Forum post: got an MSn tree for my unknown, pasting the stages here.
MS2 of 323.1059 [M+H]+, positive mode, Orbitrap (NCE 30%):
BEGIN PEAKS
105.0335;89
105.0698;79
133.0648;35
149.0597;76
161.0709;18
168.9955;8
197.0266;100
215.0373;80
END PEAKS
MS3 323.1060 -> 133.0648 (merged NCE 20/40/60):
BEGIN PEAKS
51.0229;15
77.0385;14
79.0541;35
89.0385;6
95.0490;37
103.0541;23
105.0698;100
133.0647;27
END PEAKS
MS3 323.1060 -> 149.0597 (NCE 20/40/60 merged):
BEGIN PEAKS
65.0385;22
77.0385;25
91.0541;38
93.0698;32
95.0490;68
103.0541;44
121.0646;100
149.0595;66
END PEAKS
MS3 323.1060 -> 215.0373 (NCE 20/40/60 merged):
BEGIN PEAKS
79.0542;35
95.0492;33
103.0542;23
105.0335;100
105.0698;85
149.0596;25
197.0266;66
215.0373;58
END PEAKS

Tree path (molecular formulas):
C15H19N2O4S+ -(C6H10N2O3S)-> C9H9O+
1. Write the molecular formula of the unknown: C15H18N2O4S
2. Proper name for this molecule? N-[5-(propan-2-yl)-1,2-oxazol-3-yl]-3,4-dihydro-2H-1-benzopyran-8-sulfonamide
3. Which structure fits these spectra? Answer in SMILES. CC(C)c1cc(NS(=O)(=O)c2cccc3c2OCCC3)no1
